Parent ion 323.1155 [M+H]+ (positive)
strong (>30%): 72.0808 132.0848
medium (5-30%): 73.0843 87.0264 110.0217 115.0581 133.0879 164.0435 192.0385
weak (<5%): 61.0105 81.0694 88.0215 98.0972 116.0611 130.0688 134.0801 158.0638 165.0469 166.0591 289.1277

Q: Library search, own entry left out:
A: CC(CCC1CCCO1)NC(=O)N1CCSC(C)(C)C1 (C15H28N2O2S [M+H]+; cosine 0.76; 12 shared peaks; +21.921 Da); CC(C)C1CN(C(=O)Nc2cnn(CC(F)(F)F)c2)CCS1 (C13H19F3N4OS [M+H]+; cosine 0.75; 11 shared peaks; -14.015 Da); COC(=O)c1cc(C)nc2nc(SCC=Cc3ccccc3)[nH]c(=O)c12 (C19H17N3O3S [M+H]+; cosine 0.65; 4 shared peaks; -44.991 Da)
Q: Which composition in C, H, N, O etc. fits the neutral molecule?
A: C12H17F3N4OS
Q: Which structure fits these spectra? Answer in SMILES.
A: CC1(C)CN(C(=O)Nc2cnn(CC(F)(F)F)c2)CCS1
Q: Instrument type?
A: Bruker timsTOF Pro 2
Q: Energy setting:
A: 40 eV
Q: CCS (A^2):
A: 172.4
